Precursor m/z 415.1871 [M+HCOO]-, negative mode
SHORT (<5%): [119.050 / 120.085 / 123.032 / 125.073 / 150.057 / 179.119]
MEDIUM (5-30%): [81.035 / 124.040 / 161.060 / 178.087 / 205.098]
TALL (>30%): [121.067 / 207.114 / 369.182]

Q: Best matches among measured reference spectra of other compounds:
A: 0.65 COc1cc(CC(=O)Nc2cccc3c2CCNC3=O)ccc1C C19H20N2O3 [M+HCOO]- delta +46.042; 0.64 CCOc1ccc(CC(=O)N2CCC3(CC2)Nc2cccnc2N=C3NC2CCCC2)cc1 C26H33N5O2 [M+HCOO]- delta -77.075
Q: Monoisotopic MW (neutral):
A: 370.1893
Q: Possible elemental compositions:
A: C21H26N2O4 (-1.0 ppm), C15H27N6O3P (+1.8 ppm), C16H26F4N2O3 (+2.5 ppm), C22H22N6 (-4.6 ppm); 62 CHNOPSFCl formulas within 10 ppm
Q: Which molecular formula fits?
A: C21H26N2O4
Q: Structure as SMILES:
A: CCc1ccccc1OCC(=O)N1CCC(NC(=O)c2ccoc2C)CC1
Q: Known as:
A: N-{1-[2-(2-ethylphenoxy)acetyl]piperidin-4-yl}-2-methylfuran-3-carboxamide
Q: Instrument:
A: Bruker timsTOF Pro 2
Q: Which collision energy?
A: 40 eV
Q: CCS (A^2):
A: 208.2
